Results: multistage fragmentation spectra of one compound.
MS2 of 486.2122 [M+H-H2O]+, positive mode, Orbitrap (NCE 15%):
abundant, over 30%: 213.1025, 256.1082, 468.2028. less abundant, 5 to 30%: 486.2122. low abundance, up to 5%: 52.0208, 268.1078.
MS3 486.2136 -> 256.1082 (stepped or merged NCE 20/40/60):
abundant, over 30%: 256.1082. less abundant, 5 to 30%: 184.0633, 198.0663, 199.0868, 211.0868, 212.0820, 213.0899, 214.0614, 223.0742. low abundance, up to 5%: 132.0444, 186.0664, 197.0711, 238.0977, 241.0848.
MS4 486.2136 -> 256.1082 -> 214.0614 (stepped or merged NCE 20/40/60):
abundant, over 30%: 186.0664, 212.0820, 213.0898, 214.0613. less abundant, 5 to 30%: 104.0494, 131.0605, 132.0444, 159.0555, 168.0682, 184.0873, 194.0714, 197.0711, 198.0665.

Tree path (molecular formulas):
C27H28N5O4+ -(C13H14N2O2)-> C14H14N3O2+ -(C3H6)-> C11H8N3O2+
{"formula": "C27H29N5O5", "class": "Diazanaphthalenes / Benzodiazines", "name": "Scequinadoline I", "smiles": "CC(C)C1(O)NC(=O)C(CC2(O)c3ccccc3N3C(=O)C(C)(C)NC32)n2c1nc1ccccc1c2=O", "reported_from": "Pseudallescheria boydii"}
